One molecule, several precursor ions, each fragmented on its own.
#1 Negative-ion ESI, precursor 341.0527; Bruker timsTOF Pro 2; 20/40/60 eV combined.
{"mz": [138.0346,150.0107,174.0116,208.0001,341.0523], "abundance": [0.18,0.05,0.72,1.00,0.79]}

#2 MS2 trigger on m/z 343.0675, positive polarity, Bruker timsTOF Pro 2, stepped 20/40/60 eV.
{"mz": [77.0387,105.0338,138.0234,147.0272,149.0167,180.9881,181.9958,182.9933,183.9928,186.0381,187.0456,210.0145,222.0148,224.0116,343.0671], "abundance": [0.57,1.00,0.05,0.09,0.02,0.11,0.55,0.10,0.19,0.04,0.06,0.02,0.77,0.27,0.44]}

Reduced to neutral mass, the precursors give 342.0600 from 341.0527 as [M-H]-; 342.0602 from 343.0675 as [M+H]+.
1. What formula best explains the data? C18H15ClN2OS
2. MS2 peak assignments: from the [M-H]- precursor, 208.0001 C10H7ClNS-
3. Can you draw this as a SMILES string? Cc1sc(CNC(=O)c2ccccc2)nc1-c1ccc(Cl)cc1
